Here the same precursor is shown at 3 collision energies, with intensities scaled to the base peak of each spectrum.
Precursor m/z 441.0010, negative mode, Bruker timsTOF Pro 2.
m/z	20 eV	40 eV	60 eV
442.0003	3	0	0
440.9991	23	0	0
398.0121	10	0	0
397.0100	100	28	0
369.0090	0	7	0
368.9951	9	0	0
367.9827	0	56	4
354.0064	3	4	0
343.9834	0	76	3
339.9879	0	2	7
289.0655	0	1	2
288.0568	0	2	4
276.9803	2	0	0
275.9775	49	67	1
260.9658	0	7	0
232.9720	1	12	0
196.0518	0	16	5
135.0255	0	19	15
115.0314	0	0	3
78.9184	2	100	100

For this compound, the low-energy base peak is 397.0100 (C18H11BrFN4O-) and the high-energy base peak is 78.9184 (Br-).
Which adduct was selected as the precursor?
[M-H]-
Annotated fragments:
397.0100 C18H11BrFN4O-, 367.9827 C17H8BrFN3O-, 78.9184 Br-
Anyone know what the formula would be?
C19H12BrFN4O3
Structure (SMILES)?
O=C(O)CCc1nc2ccc(Br)cc2c2nc(=O)c(-c3ccc(F)cc3)nn12
